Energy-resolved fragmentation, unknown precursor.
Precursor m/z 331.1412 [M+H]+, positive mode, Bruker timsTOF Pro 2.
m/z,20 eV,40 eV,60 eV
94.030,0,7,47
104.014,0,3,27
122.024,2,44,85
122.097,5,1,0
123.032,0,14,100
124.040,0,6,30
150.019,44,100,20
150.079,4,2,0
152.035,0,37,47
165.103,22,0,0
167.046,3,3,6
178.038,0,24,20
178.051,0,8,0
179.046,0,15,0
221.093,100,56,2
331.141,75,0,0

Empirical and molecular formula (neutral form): C16H18N4O4
Which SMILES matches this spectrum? CC(C)C(NC(=O)c1cncc(C(=O)O)c1)c1nc(C2CC2)no1
